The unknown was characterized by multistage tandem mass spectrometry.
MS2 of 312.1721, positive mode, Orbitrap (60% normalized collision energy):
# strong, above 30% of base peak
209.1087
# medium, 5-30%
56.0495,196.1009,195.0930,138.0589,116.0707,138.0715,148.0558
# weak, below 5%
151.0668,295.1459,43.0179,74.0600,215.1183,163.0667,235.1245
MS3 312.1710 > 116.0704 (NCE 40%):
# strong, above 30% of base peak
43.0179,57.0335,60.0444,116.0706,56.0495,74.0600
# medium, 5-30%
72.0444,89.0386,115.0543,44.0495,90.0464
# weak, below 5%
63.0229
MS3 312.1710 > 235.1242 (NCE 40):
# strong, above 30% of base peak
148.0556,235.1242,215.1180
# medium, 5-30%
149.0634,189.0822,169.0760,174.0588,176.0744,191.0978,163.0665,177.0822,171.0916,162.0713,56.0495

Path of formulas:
C15H23FN3O3+ -(C10H13FN2O)-> C5H10NO2+
C15H23FN3O3+ -(C2H7NO2)-> C13H16FN2O+
Ion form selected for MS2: [M+H]+
Provide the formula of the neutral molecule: C15H22FN3O3
Output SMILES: CC(=O)N(CC(O)CN)c1ccc(N2CCOCC2)c(F)c1
Assigned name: BL6BV7F8EG
